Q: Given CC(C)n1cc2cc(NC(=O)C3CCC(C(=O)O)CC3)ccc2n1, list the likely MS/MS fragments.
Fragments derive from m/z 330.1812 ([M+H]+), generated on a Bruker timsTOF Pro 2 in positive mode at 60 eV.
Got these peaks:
77.0392 = 5 = C6H5+, 79.0548 = 31 = C6H7+, 80.0501 = 11 = C5H6N+, 81.0704 = 100 = C6H9+, 107.0608 = 28, 117.0452 = 10 = C7H5N2+, 133.0638 = 6, 134.0716 = 43 = C7H8N3+
